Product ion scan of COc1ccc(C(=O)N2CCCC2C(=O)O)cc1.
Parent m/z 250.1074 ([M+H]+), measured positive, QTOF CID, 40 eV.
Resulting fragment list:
mzs <- c(77.039, 79.055, 92.026, 107.050, 135.045)
intensities <- c(236, 21, 140, 249, 999)
assignment <- c("C6H5+", "C6H7+", "C6H4O+", "C7H7O+", "C8H7O2+")
